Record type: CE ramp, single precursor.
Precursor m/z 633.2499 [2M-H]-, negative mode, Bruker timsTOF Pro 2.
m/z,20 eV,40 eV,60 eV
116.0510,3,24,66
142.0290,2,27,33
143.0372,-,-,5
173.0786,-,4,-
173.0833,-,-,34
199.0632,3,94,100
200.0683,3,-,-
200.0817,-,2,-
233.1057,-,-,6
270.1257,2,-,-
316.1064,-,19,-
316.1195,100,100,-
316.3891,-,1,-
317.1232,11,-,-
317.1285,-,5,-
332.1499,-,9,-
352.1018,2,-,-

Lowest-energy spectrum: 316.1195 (C18H14N5O-) on top. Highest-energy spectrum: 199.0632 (C10H7N4O-) on top.
Fragments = 316.1195 C18H14N5O-; 199.0632 C10H7N4O-; 173.0833 C9H9N4-; 142.0290 C9H4NO-; 116.0510 C8H6N-
Formula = C18H15N5O
Smiles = C(=O)(Cc1ccc(C#N)cc1)Nc1cccc(-c2n[nH]c(C)n2)c1
Name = 2-(4-cyanophenyl)-N-[3-(5-methyl-1H-1,2,4-triazol-3-yl)phenyl]acetamide
